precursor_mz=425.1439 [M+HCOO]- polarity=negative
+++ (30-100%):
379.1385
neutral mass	380.1460
formula	C18H19F3N4O2
fragments	379.1385 C18H18F3N4O2-
groups	amide, benzene ring, pyrazole, trifluoromethyl
smiles	CNC(=O)C1(NC(=O)c2cccc(-n3nccc3C(F)(F)F)c2)CCCC1
instrument	Orbitrap ID-X
collision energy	15% (normalized)
